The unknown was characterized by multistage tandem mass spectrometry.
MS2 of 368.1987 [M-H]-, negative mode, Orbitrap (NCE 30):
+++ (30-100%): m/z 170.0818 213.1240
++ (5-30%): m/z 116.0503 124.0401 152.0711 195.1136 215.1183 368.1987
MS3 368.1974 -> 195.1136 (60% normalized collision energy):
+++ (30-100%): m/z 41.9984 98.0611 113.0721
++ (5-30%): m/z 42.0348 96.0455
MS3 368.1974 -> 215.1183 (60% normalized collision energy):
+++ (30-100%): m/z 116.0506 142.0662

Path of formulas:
C21H26N3O3- -(C11H11NO)-> C10H15N2O2-
C21H26N3O3- -(C8H11NO2)-> C13H15N2O-
FORMULA	C21H27N3O3
SMILES	CC(NC(=O)C1CCC1)C(=O)N1CCOCC1Cc1c[nH]c2ccccc12
